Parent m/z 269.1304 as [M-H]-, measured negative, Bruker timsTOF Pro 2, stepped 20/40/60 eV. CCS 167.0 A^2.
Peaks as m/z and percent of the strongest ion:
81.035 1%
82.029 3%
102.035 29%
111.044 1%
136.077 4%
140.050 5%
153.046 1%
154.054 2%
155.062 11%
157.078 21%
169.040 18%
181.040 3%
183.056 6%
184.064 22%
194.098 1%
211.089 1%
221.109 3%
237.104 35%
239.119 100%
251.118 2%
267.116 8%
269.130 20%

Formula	C16H18N2O2
Smiles	N#Cc1cccc(C2(NC(=O)CCC3CCO3)CC2)c1
Name	N-[1-(3-cyanophenyl)cyclopropyl]-3-(oxetan-2-yl)propanamide
